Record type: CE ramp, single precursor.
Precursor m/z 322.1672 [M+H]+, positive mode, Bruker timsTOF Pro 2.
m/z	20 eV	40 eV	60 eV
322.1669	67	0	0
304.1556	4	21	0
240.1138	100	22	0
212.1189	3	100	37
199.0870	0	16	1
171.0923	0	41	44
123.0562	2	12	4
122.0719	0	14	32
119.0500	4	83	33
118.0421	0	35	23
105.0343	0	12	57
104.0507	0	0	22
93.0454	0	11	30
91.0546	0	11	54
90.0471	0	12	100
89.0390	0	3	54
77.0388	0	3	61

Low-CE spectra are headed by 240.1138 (C14H14N3O+); high-CE spectra are headed by 90.0471 (C7H6+).
Q: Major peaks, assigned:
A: 304.1556 C18H18N5+; 240.1138 C14H14N3O+; 212.1189 C13H14N3+; 199.0870 C12H11N2O+; 171.0923 C11H11N2+; 122.0719 C6H8N3+; 119.0500 C8H7O+; 118.0421 C6H4N3+
Q: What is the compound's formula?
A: C18H19N5O
Q: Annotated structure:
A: Cc1cnn(Cc2ccc(C(=O)Nc3cc4n(n3)CCC4)cc2)c1
